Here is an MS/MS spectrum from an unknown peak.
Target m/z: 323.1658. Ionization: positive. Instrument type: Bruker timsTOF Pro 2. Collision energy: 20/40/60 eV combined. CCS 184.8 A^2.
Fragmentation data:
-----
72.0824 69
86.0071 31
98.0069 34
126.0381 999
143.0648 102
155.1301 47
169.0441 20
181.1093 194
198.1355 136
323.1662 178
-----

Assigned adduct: [M+H]+. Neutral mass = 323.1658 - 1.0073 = 322.1585 Da.
Taking C14H22N6OS from the 36 candidates at 10 ppm (+2.9 ppm error, RDBE 7).
Can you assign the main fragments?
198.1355 C8H16N5O+, loss of C6H7NS
181.1093 C8H13N4O+, loss of C6H10N2S
155.1301 C7H15N4+, loss of C7H8N2OS
143.0648 C6H11N2S+, loss of C8H12N4O
126.0381 C6H8NS+, loss of C8H15N5O
86.0071 C3H4NS+, loss of C11H19N5O
72.0824 C4H10N+, loss of C10H13N5OS
Substructure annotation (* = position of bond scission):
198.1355 *NC(=O)Nc1cnn(CCN(C)C)c1
181.1093 *C(=O)Nc1cnn(CCN(C)C)c1
155.1301 *Nc1cnn(CCN(C)C)c1
143.0648 *NC(C)(C)c1nccs1
Annotated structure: 3-{1-[2-(dimethylamino)ethyl]-1H-pyrazol-4-yl}-1-[2-(1,3-thiazol-2-yl)propan-2-yl]urea (C14H22N6OS), CN(C)CCn1cc(NC(=O)NC(C)(C)c2nccs2)cn1
